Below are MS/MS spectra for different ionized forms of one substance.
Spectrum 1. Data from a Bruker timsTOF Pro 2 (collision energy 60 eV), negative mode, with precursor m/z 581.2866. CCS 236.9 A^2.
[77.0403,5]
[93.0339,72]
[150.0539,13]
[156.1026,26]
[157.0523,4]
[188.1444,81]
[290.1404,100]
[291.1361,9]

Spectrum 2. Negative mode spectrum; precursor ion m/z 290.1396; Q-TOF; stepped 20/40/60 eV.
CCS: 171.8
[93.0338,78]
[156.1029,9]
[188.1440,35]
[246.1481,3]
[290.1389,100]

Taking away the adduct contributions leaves 291.1469 from 581.2866 as [2M-H]-, 291.1469 from 290.1396 as [M-H]-.
FORMULA: C16H21NO4
FRAGMENTS: from the [2M-H]- precursor, 290.1404 C16H20NO4-; 188.1444 C13H18N-; 156.1026 C8H14NO2-; 93.0339 C6H5O-; 77.0403 C6H5-
SMILES: O=C(O)CC1CCCN(C(=O)COc2ccccc2)CC1
